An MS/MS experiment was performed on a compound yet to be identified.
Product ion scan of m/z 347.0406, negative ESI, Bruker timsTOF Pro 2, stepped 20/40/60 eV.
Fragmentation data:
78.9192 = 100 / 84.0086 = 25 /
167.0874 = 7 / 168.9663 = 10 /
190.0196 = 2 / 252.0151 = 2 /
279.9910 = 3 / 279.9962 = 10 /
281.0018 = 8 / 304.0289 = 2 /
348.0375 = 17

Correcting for [M-H]-, the parent compound comes out at 347.0406 + 1.0073 = 348.0479 Da.
Allowing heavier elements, C16H17BrN2O2 fits at +1.5 ppm (RDBE 9).
Fragment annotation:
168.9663 C7H6Br-, loss of C9H10N2O2
78.9192 Br-, loss of C16H16N2O2; bromide
Fragment-to-structure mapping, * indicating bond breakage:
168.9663 *Cc1ccccc1Br
Pretty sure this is CC(Cc1ccccc1Br)NC(=O)c1conc1C1CC1 - formula checks out as C16H17BrN2O2.
